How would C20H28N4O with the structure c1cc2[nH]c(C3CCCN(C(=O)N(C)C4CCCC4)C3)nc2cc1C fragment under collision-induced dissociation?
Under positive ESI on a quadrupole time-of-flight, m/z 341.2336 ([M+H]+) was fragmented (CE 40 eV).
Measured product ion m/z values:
126.0920 | 6% = C7H12NO+
145.0766 | 2% = C9H9N2+
185.1079 | 3% = C12H13N2+
186.1156 | 5% = C12H14N2+
199.1239 | 6% = C13H15N2+
213.1032 | 5% = C13H13N2O+
242.1293 | 100% = C14H16N3O+
Collision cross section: 186.3
